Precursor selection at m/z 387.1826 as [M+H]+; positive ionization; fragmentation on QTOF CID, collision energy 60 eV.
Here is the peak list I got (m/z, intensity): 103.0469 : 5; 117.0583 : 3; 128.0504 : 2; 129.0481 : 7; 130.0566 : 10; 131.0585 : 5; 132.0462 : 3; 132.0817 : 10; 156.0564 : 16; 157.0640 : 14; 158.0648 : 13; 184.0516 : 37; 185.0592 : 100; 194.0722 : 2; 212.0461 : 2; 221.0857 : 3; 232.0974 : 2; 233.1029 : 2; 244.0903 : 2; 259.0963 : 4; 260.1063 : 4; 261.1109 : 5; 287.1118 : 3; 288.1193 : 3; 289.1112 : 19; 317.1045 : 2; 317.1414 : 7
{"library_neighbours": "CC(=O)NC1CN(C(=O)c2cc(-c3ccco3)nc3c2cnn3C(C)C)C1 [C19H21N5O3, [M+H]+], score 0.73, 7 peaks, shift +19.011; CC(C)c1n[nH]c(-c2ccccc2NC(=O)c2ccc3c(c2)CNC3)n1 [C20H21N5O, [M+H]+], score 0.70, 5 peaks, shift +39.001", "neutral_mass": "386.1743", "formula": "C23H22N4O2", "precursor_ion": "C23H23N4O2+", "name": "1-[6-(furan-2-yl)-1-(propan-2-yl)-1H-pyrazolo[3,4-b]pyridine-4-carbonyl]-1,2,3,4-tetrahydroquinoline", "smiles": "CC(C)n1ncc2c(C(=O)N3CCCc4ccccc43)cc(-c3ccco3)nc21"}
